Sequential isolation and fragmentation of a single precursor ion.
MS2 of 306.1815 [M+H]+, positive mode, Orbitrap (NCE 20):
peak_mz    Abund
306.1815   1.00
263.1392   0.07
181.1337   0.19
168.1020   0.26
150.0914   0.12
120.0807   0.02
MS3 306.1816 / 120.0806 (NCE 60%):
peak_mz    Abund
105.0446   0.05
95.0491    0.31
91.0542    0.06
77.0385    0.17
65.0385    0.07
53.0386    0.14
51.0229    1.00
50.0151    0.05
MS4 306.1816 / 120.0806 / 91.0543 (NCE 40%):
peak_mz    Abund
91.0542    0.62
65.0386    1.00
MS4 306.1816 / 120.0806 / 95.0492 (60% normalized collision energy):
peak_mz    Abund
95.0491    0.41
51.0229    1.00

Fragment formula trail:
C16H24N3O3+, minus C8H14N2O3 gives C8H10N+, minus CH3N gives C7H7+
FORMULA	C16H23N3O3
SMILES	COc1c(C)cnc(CN(C)C(=O)C2CC(=O)N(C)C2)c1C
